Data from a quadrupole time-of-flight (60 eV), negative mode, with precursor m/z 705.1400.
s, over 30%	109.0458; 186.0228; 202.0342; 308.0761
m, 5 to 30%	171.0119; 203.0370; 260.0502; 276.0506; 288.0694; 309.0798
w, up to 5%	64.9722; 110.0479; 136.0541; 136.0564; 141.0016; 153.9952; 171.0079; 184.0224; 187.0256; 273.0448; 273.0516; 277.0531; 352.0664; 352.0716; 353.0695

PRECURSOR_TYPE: [2M-H]-. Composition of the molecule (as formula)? C16H16FNO5S. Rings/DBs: 9. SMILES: OC(=O)c1ccc(OC)c(S(=O)(=O)NCCc2ccc(F)cc2)c1.
